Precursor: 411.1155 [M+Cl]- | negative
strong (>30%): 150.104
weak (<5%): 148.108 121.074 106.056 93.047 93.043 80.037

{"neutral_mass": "376.1466", "candidate_formulas": "C12H30ClN4O3PS (-1.0 ppm), C19H22ClFN4O (-1.4 ppm), C11H20N8O7 (+1.6 ppm), C19H27ClF2OS (+5.8 ppm), C15H25F4O4P (+9.1 ppm); 109 CHNOPSFCl formulas within 10 ppm", "formula": "C19H22ClFN4O", "fragments": "150.104 C8H12N3-", "smiles": "O=C(NCC1(c2ccc(F)cc2Cl)CC1)N1CCCC(c2ncc[nH]2)C1", "instrument": "Bruker timsTOF Pro 2", "collision_energy": "60 eV", "ccs": "189.7"}
